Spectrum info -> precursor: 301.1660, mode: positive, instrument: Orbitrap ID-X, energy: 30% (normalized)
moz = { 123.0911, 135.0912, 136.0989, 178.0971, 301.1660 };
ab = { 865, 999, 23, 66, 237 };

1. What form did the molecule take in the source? [M+H]+
2. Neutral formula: C16H20N4O2
3. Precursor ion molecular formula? C16H21N4O2+
4. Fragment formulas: 178.0971 C9H12N3O+; 135.0912 C8H11N2+; 123.0911 C7H11N2+
5. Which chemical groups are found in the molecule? amide, pyrazole
6. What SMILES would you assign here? Cn1nc2c(c1CNC(=O)c1noc3c1CCCC3)CCC2
